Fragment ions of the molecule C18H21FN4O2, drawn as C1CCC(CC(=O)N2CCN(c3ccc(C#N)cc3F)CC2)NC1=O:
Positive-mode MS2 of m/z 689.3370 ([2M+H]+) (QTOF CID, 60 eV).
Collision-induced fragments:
98.060 [1.00] <C5H8NO+>
112.074 [0.02] <C6H10NO+>
206.109 [0.96] <C11H13FN3+>
248.120 [0.35] <C13H15FN3O+>
